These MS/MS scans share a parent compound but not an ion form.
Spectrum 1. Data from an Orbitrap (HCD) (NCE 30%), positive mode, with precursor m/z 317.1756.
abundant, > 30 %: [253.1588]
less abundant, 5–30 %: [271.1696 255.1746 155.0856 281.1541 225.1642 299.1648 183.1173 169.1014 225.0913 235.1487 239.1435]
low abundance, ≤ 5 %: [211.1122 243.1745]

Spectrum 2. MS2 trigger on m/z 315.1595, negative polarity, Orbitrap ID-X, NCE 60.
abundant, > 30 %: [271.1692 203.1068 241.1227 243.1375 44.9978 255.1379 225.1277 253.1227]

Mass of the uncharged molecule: 316.1683 from 317.1756 as [M+H]+; 316.1668 from 315.1595 as [M-H]-.
FORMULA	C19H24O4
FRAGMENTS	from the [M+H]+ precursor, 281.1541 C19H21O2+; 271.1696 C18H23O2+; 255.1746 C18H23O+; 253.1588 C18H21O+; 155.0856 C12H11+
CLASS	Organic acids and derivatives > Carboxylic acids and derivatives > Dicarboxylic acids and derivatives
SMILES	C=CC1(C)C=C2C(=O)OC(=O)C3=C(CCCC3(C)C)C2(O)CC1
